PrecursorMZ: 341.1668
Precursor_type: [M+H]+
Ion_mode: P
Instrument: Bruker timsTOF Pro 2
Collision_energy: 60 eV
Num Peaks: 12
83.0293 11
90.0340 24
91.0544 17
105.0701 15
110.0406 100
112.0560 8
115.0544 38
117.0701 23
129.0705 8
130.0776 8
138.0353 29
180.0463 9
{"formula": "C20H21FN2O2", "groups": "amide; benzene ring; aryl fluoride", "smiles": "C1CC1(CNC(=O)c1ccc(F)c(NC(C)=O)c1)c1ccccc1C"}
